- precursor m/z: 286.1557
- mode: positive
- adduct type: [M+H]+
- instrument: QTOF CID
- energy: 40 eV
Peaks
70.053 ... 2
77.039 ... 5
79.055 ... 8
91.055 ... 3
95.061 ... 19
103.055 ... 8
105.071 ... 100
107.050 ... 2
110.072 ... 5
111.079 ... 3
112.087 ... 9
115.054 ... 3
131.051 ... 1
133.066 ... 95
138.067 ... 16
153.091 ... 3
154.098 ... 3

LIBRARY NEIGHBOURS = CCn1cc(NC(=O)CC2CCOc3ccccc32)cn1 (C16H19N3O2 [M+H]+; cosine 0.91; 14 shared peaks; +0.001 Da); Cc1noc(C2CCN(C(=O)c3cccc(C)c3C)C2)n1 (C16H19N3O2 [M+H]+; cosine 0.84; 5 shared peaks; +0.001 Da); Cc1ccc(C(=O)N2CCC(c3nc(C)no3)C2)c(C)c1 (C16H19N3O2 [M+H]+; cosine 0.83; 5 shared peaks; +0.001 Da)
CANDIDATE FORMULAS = C9H19N9S (0.0 ppm), C11H22F3N3S (-0.8 ppm), C13H20FN3O3 (-1.6 ppm), C7H21FN7O2P (+2.1 ppm), C16H19N3O2 (+2.4 ppm); 20 CHNOPSFCl formulas within 10 ppm
FORMULA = C16H19N3O2
SMILES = Cc1n[nH]c(C)c1NC(=O)CC1CCOc2ccccc21
NAME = 2-(3,4-dihydro-2H-1-benzopyran-4-yl)-N-(3,5-dimethyl-1H-pyrazol-4-yl)acetamide
